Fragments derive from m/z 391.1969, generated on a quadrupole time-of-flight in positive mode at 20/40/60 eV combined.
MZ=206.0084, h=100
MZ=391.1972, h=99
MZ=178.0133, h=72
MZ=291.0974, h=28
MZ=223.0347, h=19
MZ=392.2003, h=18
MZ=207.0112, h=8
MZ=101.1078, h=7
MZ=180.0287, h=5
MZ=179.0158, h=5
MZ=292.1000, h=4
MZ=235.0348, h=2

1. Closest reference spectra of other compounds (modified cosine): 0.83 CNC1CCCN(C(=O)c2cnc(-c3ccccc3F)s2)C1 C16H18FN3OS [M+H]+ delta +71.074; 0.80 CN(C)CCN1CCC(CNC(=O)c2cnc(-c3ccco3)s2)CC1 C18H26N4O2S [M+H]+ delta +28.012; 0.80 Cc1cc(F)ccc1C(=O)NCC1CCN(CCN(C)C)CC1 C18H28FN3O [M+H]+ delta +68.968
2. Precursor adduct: [M+H]+
3. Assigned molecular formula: C20H27FN4OS
4. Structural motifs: amide, tertiary amine, benzene ring, piperazine, thiazole, aryl fluoride
5. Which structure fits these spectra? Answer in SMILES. CC(C)C(CNC(=O)c1cnc(-c2ccccc2F)s1)N1CCN(C)CC1
